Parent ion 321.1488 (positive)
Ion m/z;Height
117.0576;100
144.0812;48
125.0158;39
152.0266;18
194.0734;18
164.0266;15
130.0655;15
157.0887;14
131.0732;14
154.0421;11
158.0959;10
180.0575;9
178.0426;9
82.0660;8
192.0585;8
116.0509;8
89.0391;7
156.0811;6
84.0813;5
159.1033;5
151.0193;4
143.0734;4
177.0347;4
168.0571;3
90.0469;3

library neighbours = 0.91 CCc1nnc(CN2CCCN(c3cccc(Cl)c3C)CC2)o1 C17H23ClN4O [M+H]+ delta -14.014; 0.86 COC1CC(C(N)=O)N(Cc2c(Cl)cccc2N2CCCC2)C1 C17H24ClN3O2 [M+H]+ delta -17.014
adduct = [M+H]+
neutral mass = 320.1404
formula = C16H21ClN4O
precursor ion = C16H22ClN4O+
groups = tertiary amine, aniline nitrogen, benzene ring, aryl chloride
smiles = Cc1nnc(CN2CCCN(c3cccc(Cl)c3C)CC2)o1
instrument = Bruker timsTOF Pro 2
collision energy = 60 eV
ccs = 172.1
